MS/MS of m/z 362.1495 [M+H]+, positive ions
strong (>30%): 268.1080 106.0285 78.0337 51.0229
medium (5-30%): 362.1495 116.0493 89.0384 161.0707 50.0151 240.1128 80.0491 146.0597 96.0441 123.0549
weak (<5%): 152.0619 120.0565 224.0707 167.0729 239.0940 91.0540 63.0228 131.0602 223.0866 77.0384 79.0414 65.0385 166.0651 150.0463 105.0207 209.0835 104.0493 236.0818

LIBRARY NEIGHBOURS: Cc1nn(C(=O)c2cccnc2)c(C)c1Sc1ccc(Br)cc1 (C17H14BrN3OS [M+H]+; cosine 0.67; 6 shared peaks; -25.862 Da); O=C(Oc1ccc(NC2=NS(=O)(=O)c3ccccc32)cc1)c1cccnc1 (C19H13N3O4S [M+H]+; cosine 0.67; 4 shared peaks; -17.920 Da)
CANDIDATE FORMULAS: C21H19N3O3 (-1.2 ppm), C14H24F4NO3P (-2.1 ppm), C14H25ClN5O2P (-3.4 ppm), C18H20FN3O4 (-4.3 ppm), C15H24ClN3O5 (+4.9 ppm); 41 CHNOPSFCl formulas within 5 ppm
FORMULA: C21H19N3O3
FRAGMENTS: 268.1080 C15H14N3O2+; 240.1128 C14H14N3O+; 161.0707 C9H9N2O+; 116.0493 C8H6N+; 106.0285 C6H4NO+; 89.0384 C7H5+; 80.0491 C5H6N+; 78.0337 C5H4N+
SMILES: COc1ccc(C=NNC(=O)c2cccnc2)cc1COc1ccccc1
INSTRUMENT: Orbitrap ID-X, MSn scans merged into one pseudo-MS2
COLLISION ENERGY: stepped or merged NCE 20/30/40/60
